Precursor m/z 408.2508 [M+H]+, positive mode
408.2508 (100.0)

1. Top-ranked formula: C22H29N7O
2. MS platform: Orbitrap ID-X
3. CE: 20% (normalized)
